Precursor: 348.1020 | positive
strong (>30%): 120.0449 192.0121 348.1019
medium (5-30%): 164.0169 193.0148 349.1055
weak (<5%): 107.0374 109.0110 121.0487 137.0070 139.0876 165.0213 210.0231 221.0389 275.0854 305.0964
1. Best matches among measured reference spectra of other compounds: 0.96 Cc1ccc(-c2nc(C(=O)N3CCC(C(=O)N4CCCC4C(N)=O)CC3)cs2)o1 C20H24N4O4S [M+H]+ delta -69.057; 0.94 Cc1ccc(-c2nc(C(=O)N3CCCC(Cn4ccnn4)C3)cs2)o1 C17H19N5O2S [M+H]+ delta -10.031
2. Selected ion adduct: [M+H]+
3. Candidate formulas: C16H17N3O4S (+2.2 ppm), C13H15F6NO3 (-2.6 ppm), C13H16ClF2N5O2 (-3.8 ppm), C10H20Cl2FN5O3 (+5.8 ppm), C18H18ClNO4 (+6.6 ppm); 86 CHNOPSFCl formulas within 10 ppm
4. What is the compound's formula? C16H17N3O4S
5. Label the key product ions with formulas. 275.0854 C14H15N2O2S+, 192.0121 C9H6NO2S+, 164.0169 C8H6NOS+, 120.0449 C7H6NO+
6. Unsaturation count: 10
7. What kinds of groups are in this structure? amide; carbamate; piperidine; furan; thiazole
8. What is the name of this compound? (4aS,8aS)-6-[2-(5-methylfuran-2-yl)-1,3-thiazole-4-carbonyl]-octahydro-1H-pyrido[4,3-d][1,3]oxazin-2-one
9. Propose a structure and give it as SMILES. Cc1ccc(-c2nc(C(=O)N3CCC4NC(=O)OCC4C3)cs2)o1
10. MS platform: Bruker timsTOF Pro 2
11. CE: stepped 20/40/60 eV
12. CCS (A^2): 187.4
